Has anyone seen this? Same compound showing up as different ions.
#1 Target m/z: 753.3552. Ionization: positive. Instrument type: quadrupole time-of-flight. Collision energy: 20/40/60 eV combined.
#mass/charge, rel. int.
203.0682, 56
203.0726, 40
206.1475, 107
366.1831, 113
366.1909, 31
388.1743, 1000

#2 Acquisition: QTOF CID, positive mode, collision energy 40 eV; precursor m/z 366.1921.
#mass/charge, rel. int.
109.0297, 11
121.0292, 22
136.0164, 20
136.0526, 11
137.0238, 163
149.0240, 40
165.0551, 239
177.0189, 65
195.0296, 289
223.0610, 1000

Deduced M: 365.1830 from 753.3552 as [2M+Na]+, 365.1848 from 366.1921 as [M+H]+.
FORMULA	C19H27NO6
FRAGMENTS	from the [2M+Na]+ precursor, 388.1743 C19H27NNaO6+; 203.0682 C10H12NaO3+
SMILES	CCOc1cc(C(=O)N2CCOCC2CC(C)C)ccc1OCC(=O)O
